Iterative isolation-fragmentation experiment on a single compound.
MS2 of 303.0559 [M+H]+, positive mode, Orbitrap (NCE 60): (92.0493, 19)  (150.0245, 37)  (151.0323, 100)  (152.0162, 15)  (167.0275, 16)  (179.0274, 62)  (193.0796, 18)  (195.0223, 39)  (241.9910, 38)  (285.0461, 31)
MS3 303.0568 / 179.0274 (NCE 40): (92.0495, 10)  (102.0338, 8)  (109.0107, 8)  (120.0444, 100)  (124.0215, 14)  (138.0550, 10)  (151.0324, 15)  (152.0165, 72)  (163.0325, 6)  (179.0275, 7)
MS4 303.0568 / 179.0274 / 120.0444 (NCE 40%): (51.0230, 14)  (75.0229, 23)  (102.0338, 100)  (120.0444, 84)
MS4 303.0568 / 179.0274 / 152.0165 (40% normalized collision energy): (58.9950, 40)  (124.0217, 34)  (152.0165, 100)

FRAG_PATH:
C11H16N2O4PS+, minus C3H9O3P gives C8H7N2OS+, minus CHNS gives C7H6NO+
C11H16N2O4PS+, minus C3H9O3P gives C8H7N2OS+, minus CHN gives C7H6NOS+
FORMULA: C11H15N2O4PS
SMILES: CC(C)Cc1sc(N)nc1-c1ccc(P(=O)(O)O)o1
